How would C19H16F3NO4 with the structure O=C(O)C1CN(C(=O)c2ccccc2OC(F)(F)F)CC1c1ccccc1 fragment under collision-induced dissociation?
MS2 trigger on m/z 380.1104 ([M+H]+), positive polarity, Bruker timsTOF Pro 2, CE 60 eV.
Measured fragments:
189.017	13
129.070	4
128.062	4
127.055	2
123.024	59
95.029	100
75.023	13
74.016	5
